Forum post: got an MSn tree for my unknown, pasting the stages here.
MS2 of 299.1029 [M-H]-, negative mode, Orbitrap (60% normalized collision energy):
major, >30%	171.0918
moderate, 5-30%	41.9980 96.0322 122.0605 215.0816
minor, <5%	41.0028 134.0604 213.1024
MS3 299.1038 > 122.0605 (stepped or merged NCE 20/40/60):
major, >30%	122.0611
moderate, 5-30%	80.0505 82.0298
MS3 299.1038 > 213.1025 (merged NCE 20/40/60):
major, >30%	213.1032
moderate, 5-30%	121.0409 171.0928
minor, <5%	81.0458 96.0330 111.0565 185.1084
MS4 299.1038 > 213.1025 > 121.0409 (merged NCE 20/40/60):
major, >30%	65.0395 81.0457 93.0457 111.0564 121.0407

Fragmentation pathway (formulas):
C16H15N2O4- -(C9H7NO3)-> C7H8NO-
formula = C16H16N2O4
smiles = CC(=NNC(=O)c1cccc(C)c1)c1c(O)cc(C)oc1=O
